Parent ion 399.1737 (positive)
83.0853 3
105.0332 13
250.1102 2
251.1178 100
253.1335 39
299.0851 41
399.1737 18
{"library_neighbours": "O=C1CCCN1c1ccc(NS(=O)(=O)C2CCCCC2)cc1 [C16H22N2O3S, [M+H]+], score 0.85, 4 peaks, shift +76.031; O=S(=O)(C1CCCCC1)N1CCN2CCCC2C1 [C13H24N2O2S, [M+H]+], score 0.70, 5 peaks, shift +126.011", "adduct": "[M+H]+", "neutral_mass": "398.1664", "candidate_formulas": "C22H26N2O3S (0.0 ppm), C11H26ClF3N6O4 (+2.0 ppm), C17H27ClN6OS (+2.2 ppm), C19H33ClF2S2 (-4.0 ppm), C13H27ClN6O6 (-4.1 ppm); 60 CHNOPSFCl formulas within 5 ppm", "formula": "C22H26N2O3S", "fragments": "299.0851 C16H15N2O2S+; 253.1335 C16H17N2O+; 251.1178 C16H15N2O+", "smiles": "O=C(c1ccccc1)N1CCCc2ccc(NS(=O)(=O)C3CCCCC3)cc21", "instrument": "Orbitrap ID-X", "collision_energy": "NCE 30%"}
